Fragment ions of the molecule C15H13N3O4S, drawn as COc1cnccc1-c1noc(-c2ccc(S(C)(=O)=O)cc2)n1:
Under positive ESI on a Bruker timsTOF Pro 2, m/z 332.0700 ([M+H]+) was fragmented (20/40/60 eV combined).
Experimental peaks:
93.0454; 42
120.0449; 212
121.0378; 151
135.0560; 29
151.0508; 324
183.0121; 28
253.0853; 417 <C14H11N3O2+>
332.0708; 999 <C15H14N3O4S+>
Ion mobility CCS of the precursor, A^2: 186.4
